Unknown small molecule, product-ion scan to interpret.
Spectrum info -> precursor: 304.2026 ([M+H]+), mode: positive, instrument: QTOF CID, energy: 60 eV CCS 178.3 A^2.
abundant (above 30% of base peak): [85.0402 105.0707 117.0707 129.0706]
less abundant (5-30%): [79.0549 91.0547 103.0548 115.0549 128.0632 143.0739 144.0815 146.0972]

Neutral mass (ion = [M+H]+): 304.2026 - 1.0073 = 303.1953 Da.
At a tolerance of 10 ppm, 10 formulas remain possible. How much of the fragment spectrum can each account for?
C17H25N3O2 +2.1 ppm, 100%
C10H22FN9O +7.2 ppm, 55%
C12H23F2N7 -9.8 ppm, 37%
C17H25N3O2 explains the most fragment signal, so it is taken as the formula (+2.1 ppm, 7 rings plus double bonds).
Product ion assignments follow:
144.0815 C10H10N+, loss of C7H16N2O2
129.0706 C10H9+, loss of C7H17N3O2
117.0707 C9H9+, loss of C8H17N3O2
105.0707 C8H9+, loss of C9H17N3O2
85.0402 C3H5N2O+, loss of C14H21NO
Note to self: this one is CC(C)(O)C1CN(C(=O)NCC2Cc3ccccc3CN2)C1, C17H25N3O2.
